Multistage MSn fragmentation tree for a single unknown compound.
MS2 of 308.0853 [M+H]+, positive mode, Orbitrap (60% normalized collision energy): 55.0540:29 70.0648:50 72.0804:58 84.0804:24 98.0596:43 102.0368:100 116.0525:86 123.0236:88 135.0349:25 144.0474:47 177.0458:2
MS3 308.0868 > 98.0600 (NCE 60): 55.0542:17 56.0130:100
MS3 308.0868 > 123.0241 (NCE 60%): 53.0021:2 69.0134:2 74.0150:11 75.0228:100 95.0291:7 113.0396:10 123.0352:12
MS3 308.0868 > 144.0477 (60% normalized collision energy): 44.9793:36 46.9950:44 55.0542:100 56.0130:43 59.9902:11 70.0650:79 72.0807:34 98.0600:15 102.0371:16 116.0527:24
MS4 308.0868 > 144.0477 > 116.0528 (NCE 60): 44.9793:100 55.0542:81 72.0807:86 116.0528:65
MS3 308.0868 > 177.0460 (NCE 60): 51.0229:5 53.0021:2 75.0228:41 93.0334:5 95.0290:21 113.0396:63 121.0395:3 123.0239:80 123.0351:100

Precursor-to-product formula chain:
C14H15FN3O2S+ -(C9H7FN2OS)-> C5H8NO+
C14H15FN3O2S+ -(C8H5FN2O)-> C6H10NOS+ -(CO)-> C5H10NS+
- Molecular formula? C14H14FN3O2S
- 2D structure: O=C(CSc1nnc(-c2ccccc2F)o1)N1CCCC1
